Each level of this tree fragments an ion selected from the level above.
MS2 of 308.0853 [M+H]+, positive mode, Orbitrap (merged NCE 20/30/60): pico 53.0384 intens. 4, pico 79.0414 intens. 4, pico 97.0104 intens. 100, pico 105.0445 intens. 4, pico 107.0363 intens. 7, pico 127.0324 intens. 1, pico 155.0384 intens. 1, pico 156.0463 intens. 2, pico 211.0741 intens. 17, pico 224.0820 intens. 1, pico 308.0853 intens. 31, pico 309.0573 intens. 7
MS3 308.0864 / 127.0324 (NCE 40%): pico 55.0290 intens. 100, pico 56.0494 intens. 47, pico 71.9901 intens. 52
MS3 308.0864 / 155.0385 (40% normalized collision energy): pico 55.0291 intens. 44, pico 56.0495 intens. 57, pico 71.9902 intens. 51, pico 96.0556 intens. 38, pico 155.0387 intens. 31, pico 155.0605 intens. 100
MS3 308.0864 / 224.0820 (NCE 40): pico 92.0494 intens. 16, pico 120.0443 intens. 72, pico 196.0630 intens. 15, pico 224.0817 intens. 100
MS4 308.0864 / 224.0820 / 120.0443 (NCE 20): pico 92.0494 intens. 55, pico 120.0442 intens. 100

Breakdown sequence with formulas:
C17H14N3OS+, minus C4H4S gives C13H10N3O+, minus C6H4N2 gives C7H6NO+
Question: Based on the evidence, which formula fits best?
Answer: C17H13N3OS
Question: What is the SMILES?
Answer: c1ccc(-c2nc3cc(NCc4cccs4)ccc3o2)cn1
